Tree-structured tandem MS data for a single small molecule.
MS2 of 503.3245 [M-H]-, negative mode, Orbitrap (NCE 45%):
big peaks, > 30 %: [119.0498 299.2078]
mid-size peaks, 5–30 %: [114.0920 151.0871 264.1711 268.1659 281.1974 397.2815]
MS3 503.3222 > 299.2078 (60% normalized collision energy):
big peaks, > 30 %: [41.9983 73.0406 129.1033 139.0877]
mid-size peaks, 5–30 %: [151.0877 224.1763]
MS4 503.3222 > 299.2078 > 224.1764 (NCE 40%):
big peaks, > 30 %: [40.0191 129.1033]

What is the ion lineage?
C27H43N4O5- -(C13H16O2)-> C14H27N4O3- -(C2H5NO2)-> C12H22N3O-
- MolecularFormula: C27H44N4O5
- Name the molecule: dihexa
- Structure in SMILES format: CCCCCC(=O)NC(Cc1ccc(O)cc1)C(=O)NC(C(=O)NCCCCCC(N)=O)C(C)CC
